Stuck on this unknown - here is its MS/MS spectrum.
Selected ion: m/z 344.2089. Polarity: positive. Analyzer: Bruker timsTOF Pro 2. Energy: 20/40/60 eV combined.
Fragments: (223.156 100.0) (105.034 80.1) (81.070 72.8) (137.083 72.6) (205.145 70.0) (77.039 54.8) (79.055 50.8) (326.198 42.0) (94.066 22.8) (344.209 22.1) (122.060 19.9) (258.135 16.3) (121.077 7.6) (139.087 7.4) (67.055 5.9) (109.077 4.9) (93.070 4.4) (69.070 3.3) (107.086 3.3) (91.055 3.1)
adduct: [M+H]+
diagnostic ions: 105.034 = benzoyl, 77.039 = phenyl
formula: C18H25N5O2
rdbe: 9
groups: amide; alcohol; benzene ring
smiles: CC(C)(O)CCn1nnc(C2(NC(=O)c3ccccc3)CCCC2)n1
